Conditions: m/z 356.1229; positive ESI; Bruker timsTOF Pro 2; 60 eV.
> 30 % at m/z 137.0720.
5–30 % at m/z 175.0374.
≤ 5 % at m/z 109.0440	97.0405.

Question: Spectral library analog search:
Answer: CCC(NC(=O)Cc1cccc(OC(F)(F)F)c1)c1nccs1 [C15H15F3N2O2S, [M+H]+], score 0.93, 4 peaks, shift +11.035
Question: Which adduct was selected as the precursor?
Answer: [M+H]+
Question: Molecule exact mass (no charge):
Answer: 355.1144
Question: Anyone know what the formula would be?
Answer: C16H16F3N3O3
Question: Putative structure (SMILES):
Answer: O=C(Cc1cccc(OC(F)(F)F)c1)NCc1cc2n(n1)CCCO2
